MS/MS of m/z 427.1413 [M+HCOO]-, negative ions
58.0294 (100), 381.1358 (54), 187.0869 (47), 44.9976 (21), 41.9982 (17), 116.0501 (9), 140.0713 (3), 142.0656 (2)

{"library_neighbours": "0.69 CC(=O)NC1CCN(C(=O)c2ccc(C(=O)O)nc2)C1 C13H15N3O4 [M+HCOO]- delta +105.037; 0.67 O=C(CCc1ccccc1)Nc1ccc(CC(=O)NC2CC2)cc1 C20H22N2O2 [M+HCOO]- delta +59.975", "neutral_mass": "382.1448", "formula": "C22H23ClN2O2", "neutral_losses": "CH2O2 (formic acid from the adduct) to 381.1358", "rdbe": "12", "smiles": "O=C(CCc1c[nH]c2ccccc12)N1CCC(O)(c2ccc(Cl)cc2)CC1", "name": "1-[4-(4-chlorophenyl)-4-hydroxypiperidin-1-yl]-3-(1H-indol-3-yl)propan-1-one", "instrument": "Orbitrap ID-X, MSn scans merged into one pseudo-MS2", "collision_energy": "merged NCE 15/20/40/60"}
